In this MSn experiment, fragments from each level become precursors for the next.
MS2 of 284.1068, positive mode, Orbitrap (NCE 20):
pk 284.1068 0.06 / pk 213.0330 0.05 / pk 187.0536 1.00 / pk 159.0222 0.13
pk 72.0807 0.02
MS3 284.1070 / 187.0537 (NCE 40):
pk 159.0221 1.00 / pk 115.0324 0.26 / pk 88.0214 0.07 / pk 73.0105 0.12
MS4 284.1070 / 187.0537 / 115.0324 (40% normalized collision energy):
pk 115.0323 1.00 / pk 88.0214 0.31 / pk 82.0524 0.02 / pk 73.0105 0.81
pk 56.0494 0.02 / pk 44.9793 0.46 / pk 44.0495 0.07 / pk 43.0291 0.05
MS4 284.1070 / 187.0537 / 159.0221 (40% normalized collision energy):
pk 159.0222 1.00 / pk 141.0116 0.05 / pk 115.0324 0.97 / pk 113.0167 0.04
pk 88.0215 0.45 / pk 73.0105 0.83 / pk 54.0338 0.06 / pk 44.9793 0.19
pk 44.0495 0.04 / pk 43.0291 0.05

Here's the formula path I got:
C12H18N3O3S+, minus C5H7NO gives C7H11N2O2S+, minus C3H4O2 gives C4H7N2S+
C12H18N3O3S+, minus C5H7NO gives C7H11N2O2S+, minus C2H4 gives C5H7N2O2S+
Q: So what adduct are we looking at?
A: [M+H]+
Q: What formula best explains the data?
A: C12H17N3O3S
Q: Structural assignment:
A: CCOC(=O)c1sc(NC(=O)NCC2CC2)nc1C
